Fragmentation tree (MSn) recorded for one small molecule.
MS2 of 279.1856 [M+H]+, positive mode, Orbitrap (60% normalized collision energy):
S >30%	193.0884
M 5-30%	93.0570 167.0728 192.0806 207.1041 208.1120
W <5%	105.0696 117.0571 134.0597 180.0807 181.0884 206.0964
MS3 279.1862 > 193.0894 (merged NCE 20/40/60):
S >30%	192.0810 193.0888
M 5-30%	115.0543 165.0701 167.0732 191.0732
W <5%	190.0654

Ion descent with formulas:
C19H23N2+ -(C5H12N)-> C14H11N+
{"formula": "C19H22N2", "name": "triprolidine", "smiles": "Cc1ccc(C(=CCN2CCCC2)c2ccccn2)cc1"}
